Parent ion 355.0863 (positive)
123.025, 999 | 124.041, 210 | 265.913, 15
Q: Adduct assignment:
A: [M+NH4]+
Q: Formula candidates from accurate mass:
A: C16H13ClFNO4 (+2.3 ppm), C15H13FNO5P (+2.8 ppm), C11H22Cl2FNOS2 (+6.2 ppm); 96 CHNOPSFCl formulas within 10 ppm
Q: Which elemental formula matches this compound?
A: C16H13ClFNO4
Q: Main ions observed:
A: 123.025 C7H4FO+
Q: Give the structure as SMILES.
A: COC(=O)COc1ccc(NC(=O)c2ccccc2F)cc1Cl
Q: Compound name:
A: methyl 2-[2-chloro-4-(2-fluorobenzamido)phenoxy]acetate
Q: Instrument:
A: Bruker timsTOF Pro 2
Q: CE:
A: 40 eV
Q: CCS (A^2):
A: 249.7
